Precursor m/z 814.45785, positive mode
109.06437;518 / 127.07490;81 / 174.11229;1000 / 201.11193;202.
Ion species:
[M+H]+
Chemical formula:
C41H67NO15
Annotate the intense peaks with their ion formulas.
201.11193 C10H17O4+, 174.11229 C8H16NO3+, 127.07490 C7H11O2+, 109.06437 C7H9O+
Loss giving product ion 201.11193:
C31H51NO11
What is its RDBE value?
9
Class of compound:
Organooxygen compounds / Carbohydrates and carbohydrate conjugates
Classify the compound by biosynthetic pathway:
Polyketides; Macrolides
What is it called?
Midecamycin
Write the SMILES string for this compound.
CCC(=O)OC1CC(=O)OC(C)CC=CC=CC(O)C(C)CC(CC=O)C(OC2OC(C)C(OC3CC(C)(O)C(OC(=O)CC)C(C)O3)C(N(C)C)C2O)C1OC
Most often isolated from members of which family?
Streptomycetaceae
Instrument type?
Orbitrap ID-X
Which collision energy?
20% (normalized)
